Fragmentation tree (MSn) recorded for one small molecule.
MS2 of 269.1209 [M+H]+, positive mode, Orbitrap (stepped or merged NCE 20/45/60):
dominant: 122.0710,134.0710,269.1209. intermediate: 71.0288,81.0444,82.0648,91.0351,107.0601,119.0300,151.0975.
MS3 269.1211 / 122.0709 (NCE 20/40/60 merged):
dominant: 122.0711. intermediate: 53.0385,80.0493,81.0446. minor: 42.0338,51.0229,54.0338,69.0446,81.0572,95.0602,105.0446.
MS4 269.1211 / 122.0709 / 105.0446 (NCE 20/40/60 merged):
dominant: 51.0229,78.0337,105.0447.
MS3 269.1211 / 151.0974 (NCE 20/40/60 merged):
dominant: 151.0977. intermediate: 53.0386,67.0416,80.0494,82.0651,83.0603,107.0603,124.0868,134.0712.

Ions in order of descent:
C12H15F2N4O+, minus C6H7F2NO gives C6H8N3+, minus H3N gives C6H5N2+
C12H15F2N4O+, minus C5H4F2O gives C7H11N4+
Q: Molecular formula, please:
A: C12H14F2N4O
Q: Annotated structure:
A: Nc1ncc2c(n1)CCN(C(=O)C1CC1C(F)F)C2
